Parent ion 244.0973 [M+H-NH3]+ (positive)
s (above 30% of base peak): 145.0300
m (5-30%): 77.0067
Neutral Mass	260.1161
Formula	C14H16N2O3
Smiles	NCC1CN(C(=O)c2cc3ccccc3o2)CCO1
Instrument	Bruker timsTOF Pro 2
Collision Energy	20 eV
